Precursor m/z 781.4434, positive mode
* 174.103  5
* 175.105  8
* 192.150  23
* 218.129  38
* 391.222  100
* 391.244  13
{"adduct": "[2M+H]+", "neutral_mass": "390.2168", "formula": "C22H26N6O", "fragments": "391.222 C22H27N6O+, 218.129 C12H16N3O+, 192.150 C11H18N3+, 174.103 C10H12N3+", "smiles": "Cn1cc(-c2ccccc2)c(NC(=O)NCc2ccnc(N3CCCCC3)c2)n1", "instrument": "Bruker timsTOF Pro 2", "collision_energy": "60 eV", "ccs": "280.8"}
